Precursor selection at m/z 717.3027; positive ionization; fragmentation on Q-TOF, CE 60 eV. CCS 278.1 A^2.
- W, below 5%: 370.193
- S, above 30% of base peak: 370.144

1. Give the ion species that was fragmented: [2M+Na]+
2. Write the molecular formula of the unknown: C17H19F2N5O
